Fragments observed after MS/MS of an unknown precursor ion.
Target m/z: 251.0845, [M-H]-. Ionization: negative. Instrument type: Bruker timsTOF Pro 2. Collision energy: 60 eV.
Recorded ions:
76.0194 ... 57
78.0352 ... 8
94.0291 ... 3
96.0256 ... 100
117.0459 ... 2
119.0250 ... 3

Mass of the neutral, [M-H]- basis: 251.0845 + 1.0073 = 252.0918 Da
We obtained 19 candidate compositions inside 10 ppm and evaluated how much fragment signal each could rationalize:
C12H13FN2O3 +3.0 ppm, 100%
C12H16N2O2S -5.8 ppm, 100%
C10H10F2N6 -6.8 ppm, 100%
C6H14FN6O2P +7.1 ppm, 98%
On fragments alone C12H13FN2O3 and C10H10F2N6 are a draw. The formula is C12H13FN2O3 (+3.0 ppm, RDBE 7).
Explained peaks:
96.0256 C5H3FN-, loss of C7H9NO3
78.0352 C5H4N-, loss of C7H8FNO3
76.0194 C5H2N-, loss of C7H10FNO3
For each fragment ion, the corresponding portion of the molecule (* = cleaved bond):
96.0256 *c1ccncc1F
78.0352 *c1ccncc1*
76.0194 *c1ccncc1*
The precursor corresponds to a C12H13FN2O3 species with structure O=C(NC1(C(=O)O)CCCC1)c1ccncc1F.
